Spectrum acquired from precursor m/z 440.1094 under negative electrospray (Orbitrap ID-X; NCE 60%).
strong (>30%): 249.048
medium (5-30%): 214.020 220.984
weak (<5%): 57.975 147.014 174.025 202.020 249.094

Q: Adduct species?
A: [M-H]-
Q: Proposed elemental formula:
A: C22H23N3O3S2
Q: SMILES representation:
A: O=C(CSc1nc(-c2ccccc2)[nH]c1S(=O)(=O)c1ccccc1)N1CCCCC1
